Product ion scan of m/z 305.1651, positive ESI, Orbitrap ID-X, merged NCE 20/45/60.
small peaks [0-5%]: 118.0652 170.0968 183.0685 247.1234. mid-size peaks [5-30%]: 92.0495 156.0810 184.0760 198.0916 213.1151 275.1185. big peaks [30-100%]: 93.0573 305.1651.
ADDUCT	[M+H]+
FORMULA	C20H20N2O
SMILES	CCC1CC(=Cc2cccnc2)C(=O)C(=Cc2cccnc2)C1
